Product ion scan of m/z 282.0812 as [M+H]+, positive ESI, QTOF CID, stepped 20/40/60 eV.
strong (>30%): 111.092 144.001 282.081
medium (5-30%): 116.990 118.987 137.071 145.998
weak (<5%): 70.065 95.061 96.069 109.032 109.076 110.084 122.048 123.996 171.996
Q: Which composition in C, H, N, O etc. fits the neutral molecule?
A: C13H13ClFN3O
Q: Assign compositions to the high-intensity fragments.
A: 144.001 C6H4ClFN+; 137.071 C7H9N2O+; 111.092 C6H11N2+
Q: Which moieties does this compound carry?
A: amide, benzene ring, pyrazole, aryl fluoride, aryl chloride
Q: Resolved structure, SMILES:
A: Cc1nn(C)c(C)c1C(=O)Nc1ccc(Cl)cc1F
